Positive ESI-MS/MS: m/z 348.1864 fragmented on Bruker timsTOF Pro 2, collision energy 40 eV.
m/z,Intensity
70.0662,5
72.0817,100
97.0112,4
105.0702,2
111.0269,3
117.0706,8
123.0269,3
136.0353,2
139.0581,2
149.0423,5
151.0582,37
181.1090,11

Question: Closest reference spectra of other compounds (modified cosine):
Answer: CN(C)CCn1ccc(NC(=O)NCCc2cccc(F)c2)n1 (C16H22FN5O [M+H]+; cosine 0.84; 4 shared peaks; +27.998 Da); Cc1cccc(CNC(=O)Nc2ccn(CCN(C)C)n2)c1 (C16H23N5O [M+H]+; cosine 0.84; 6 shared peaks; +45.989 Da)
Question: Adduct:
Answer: [M+H]+
Question: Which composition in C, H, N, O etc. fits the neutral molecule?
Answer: C17H25N5OS
Question: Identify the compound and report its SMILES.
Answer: CCC1c2ccsc2CCN1C(=O)Nc1ccn(CCN(C)C)n1
